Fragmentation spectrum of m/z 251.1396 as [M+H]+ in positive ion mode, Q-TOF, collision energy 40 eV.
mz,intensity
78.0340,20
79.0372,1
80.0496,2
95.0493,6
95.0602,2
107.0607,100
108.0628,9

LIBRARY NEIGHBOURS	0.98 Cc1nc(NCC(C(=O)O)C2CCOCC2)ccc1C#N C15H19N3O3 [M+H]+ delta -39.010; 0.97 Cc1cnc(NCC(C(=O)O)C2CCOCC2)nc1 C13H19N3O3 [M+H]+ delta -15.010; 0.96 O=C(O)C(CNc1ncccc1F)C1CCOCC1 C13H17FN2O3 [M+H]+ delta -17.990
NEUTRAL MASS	250.1317
FORMULA	C13H18N2O3
PRECURSOR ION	C13H19N2O3+
SMILES	O=C(O)C(CNc1ccccn1)C1CCOCC1
NAME	2-(oxan-4-yl)-3-[(pyridin-2-yl)amino]propanoic acid
